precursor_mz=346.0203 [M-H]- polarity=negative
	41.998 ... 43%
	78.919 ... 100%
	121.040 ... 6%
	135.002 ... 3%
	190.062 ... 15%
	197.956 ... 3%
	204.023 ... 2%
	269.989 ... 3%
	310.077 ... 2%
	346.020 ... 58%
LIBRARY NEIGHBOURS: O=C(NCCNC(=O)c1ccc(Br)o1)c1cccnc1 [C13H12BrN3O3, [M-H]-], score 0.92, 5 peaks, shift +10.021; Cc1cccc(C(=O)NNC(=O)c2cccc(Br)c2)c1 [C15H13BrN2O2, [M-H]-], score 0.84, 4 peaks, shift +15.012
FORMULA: C15H14BrN3O2
PRECURSOR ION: C15H13BrN3O2-
FRAGMENTS: 197.956 C7H5BrNO-, 190.062 C9H8N3O2-, 121.040 C6H5N2O-, 78.919 Br-, 41.998 CNO-
RDBE: 10
GROUPS: amide; benzene ring; pyridine; aryl bromide
SMILES: O=C(NCCNC(=O)c1ccccc1Br)c1ccncc1
INSTRUMENT: Orbitrap ID-X, MSn scans merged into one pseudo-MS2
COLLISION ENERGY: NCE 20/30/40/60 merged
